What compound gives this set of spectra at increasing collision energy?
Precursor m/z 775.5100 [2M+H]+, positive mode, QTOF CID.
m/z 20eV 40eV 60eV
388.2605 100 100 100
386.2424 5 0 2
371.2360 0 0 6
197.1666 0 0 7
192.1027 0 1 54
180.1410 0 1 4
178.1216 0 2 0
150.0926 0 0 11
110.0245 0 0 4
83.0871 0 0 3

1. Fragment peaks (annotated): 388.2605 C22H34N3O3+, 192.1027 C11H14NO2+, 150.0926 C9H12NO+
2. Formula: C22H33N3O3
3. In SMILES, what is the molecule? Cc1onc(C2CCCCC2)c1C(=O)N1CCC2CC(CC(N)=O)CCC2C1
